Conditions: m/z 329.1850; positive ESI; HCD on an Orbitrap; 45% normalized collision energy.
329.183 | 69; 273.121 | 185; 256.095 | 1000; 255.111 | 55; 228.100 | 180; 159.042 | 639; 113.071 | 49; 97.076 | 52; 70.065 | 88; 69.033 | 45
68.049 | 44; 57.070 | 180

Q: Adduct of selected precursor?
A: [M+H]+
Q: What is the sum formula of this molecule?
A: C19H24N2O3
Q: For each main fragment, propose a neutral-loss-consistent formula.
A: 273.121 C15H17N2O3+, 256.095 C15H14NO3+, 228.100 C14H14NO2+, 70.065 C4H8N+, 57.070 C4H9+
Q: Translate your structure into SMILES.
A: O=C(CCCCCN1C(=O)c2ccccc2C1=O)NC1CCCC1
